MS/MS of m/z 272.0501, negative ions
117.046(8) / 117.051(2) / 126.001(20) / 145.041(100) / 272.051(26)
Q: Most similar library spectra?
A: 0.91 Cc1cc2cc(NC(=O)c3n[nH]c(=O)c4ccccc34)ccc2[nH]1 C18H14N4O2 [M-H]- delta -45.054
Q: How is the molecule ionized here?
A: [M-H]-
Q: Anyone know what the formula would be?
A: C13H11N3O2S
Q: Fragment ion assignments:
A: 145.041 C8H5N2O-, 126.001 C5H4NOS-, 117.046 C7H5N2-
Q: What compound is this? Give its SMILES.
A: O=C(NCc1ccc2[nH]c(=O)[nH]c2c1)c1cccs1
Q: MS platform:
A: Bruker timsTOF Pro 2
Q: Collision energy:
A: 20/40/60 eV combined
Q: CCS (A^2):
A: 170.4
